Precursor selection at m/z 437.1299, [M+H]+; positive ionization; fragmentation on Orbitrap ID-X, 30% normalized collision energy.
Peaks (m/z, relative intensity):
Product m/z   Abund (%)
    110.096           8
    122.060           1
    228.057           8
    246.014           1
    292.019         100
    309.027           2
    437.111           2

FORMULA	C21H25ClN2O4S
NAME	Tianeptine
SMILES	CN1c2ccccc2C(NCCCCCCC(=O)O)c2ccc(Cl)cc2S1(=O)=O
